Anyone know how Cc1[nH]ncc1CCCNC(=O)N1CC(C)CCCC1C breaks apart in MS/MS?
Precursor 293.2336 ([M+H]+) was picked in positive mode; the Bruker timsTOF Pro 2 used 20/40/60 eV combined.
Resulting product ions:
strong (>30%): 154.123 [C9H16NO+] 128.144 [C8H18N+]
medium (5-30%): 293.234 [C16H29N4O+] 95.061 [C5H7N2+] 126.128 [C8H16N+]
weak (<5%): 166.098 [C8H12N3O+]
